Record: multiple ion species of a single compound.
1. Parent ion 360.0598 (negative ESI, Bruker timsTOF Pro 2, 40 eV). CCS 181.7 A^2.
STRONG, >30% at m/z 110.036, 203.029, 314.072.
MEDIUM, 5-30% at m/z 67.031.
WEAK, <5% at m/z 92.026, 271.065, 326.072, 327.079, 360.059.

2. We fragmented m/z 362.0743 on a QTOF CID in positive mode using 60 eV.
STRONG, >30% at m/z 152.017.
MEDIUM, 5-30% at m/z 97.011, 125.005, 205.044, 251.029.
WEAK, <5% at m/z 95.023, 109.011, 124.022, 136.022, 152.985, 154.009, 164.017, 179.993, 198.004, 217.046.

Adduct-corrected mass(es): 361.0671 from 360.0598 as [M-H]-, 361.0670 from 362.0743 as [M+H]+.
Neutral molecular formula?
C15H15N5O2S2
Main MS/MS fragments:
from the [M-H]- precursor, 326.072 C15H12N5O2S-, 314.072 C14H12N5O2S-, 203.029 C10H7N2OS-, 110.036 C4H4N3O-, 67.031 C3H3N2-
Write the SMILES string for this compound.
C1CSCc2sc3nc(CCn4cc(C(N)=O)cn4)[nH]c(=O)c3c21
